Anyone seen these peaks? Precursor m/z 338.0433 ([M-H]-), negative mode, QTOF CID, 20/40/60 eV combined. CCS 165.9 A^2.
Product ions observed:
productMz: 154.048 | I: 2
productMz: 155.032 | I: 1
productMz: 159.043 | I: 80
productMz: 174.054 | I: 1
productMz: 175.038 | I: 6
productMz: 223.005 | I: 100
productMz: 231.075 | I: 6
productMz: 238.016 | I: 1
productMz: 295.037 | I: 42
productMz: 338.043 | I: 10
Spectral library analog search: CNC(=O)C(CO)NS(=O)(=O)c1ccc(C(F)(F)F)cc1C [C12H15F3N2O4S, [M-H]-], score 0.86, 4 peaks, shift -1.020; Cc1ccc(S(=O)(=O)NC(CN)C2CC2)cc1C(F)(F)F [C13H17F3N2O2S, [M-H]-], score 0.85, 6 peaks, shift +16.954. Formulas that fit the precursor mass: C14H14NO7P (-0.6 ppm), C11H12F3N3O4S (+1.5 ppm), C9H14F5N3OS2 (+2.2 ppm), C11H11Cl2N9 (-2.6 ppm); 103 CHNOPSFCl formulas within 10 ppm. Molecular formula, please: C11H12F3N3O4S. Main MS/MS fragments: 295.037 C10H10F3N2O3S-, 223.005 C8H6F3O2S-, 159.043 C8H6F3-. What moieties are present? amide, sulfonamide, benzene ring, trifluoromethyl. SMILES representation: FC(F)(F)c1ccc(S(=O)(=O)NC(C(N)=O)C(N)=O)c(C)c1.
